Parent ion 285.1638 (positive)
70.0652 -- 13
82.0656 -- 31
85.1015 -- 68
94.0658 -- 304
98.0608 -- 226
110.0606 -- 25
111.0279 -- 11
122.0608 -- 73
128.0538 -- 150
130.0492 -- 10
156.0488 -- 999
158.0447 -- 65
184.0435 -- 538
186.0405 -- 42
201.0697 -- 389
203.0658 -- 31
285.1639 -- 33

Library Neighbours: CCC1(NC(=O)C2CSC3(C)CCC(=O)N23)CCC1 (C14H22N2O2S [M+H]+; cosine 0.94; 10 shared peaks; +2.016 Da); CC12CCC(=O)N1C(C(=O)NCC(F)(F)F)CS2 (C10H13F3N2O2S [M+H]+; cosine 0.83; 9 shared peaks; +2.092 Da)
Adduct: [M+H]+
Candidate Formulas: C14H24N2O2S (+2.4 ppm), C9H19F3N6O (-2.5 ppm), C16H25ClO2 (+7.8 ppm); 18 CHNOPSFCl formulas within 10 ppm
Formula: C14H24N2O2S
Groups: amide; lactam; thioether
Smiles: CCC(C)(CC)NC(=O)C1CSC2(C)CCC(=O)N12
Instrument: Bruker timsTOF Pro 2
Collision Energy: stepped 20/40/60 eV
Ccs: 165.6
